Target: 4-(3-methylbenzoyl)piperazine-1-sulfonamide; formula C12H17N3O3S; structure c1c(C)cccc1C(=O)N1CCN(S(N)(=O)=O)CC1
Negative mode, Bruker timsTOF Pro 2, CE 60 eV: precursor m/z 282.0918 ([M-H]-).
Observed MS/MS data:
63.964 = 4 "O2S-", 77.966 = 100 "NO2S-", 78.973 = 54 "HNO2S-", 79.981 = 4 "H2NO2S-", 91.056 = 6 "C7H7-", 116.052 = 2, 121.009 = 2
